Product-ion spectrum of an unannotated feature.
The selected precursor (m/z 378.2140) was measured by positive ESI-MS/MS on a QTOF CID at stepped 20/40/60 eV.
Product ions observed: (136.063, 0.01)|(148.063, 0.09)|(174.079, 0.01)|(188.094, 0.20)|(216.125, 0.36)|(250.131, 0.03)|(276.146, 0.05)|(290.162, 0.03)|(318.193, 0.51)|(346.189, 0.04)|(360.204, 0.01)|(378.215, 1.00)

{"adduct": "[M+H]+", "neutral_losses": "CH4O (methanol) to 346.189", "formula": "C18H27N5O4", "smiles": "COC(=O)C1(C)CCCN(c2ncnc3c2ncn3CC(C)(CO)CO)C1"}
